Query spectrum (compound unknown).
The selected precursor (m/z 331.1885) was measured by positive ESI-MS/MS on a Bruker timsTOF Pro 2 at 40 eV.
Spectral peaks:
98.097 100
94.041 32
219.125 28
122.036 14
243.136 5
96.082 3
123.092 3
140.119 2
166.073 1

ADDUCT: [M+H]+
FORMULA: C16H22N6O2
SMILES: CC(C)c1nc(C2CCCCCN2C(=O)c2nccnc2N)no1
